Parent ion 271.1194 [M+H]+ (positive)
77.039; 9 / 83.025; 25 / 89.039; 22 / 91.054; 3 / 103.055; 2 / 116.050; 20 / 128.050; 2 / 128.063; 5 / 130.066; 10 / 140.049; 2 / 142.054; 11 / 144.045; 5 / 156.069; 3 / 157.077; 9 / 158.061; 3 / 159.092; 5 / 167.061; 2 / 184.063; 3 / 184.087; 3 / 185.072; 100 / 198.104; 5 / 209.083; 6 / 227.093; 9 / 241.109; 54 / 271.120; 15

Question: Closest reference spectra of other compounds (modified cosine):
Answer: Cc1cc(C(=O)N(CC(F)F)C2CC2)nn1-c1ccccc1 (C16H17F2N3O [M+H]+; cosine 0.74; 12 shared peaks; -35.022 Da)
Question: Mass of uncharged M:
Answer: 270.1117
Question: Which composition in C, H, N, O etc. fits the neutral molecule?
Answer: C14H14N4O2
Question: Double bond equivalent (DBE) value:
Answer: 10
Question: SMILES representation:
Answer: COCc1noc(-c2cc(C)n(-c3ccccc3)n2)n1
Question: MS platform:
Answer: Bruker timsTOF Pro 2
Question: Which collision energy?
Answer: 20/40/60 eV combined
Question: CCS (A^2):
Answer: 162.5
